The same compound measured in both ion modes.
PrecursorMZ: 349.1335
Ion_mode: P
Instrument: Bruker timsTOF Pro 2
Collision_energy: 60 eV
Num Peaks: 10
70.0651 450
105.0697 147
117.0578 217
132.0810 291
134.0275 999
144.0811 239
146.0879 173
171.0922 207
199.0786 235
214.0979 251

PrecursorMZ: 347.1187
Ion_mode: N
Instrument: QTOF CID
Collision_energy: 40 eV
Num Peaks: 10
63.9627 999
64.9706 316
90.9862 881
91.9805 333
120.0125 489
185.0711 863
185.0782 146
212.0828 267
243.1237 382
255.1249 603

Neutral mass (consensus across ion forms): 348.1262 from 349.1335 as [M+H]+, 348.1260 from 347.1187 as [M-H]-
What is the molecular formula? C16H20N4O3S
Top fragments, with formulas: from the [M-H]- precursor, 255.1249 C14H15N4O-; 243.1237 C13H15N4O-; 120.0125 C3H6NO2S-; 90.9862 C2H3O2S-; 63.9627 O2S-
Assigned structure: Cc1ccc(-n2cc(NC(=O)CN3CCCS3(=O)=O)cn2)c(C)c1
